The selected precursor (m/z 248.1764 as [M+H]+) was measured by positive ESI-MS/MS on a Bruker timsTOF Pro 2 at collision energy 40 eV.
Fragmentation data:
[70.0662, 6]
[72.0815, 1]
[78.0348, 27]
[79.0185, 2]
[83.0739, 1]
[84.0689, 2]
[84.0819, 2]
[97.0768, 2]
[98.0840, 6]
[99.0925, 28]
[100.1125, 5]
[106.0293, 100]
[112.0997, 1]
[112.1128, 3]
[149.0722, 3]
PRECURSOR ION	C14H22N3O+
FRAGMENTS	106.0293 C6H4NO+, 99.0925 C5H11N2+, 98.0840 C5H10N2+, 78.0348 C5H4N+, 70.0662 C4H8N+
FORMULA	C14H21N3O
SMILES	CC(C)C1CN(C)CCN1Cc1ccc(C#N)o1
NAME	5-{[4-methyl-2-(propan-2-yl)piperazin-1-yl]methyl}furan-2-carbonitrile
